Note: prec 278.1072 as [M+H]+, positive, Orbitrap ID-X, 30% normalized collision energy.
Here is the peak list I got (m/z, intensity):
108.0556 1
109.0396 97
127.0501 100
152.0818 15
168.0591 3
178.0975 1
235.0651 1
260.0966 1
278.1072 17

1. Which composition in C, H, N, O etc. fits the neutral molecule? C12H15N5OS
2. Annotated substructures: amide; aniline nitrogen; piperazine; pyrazole; thiazole
3. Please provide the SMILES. Cn1ccc(C(=O)N2CCN(c3nccs3)CC2)n1
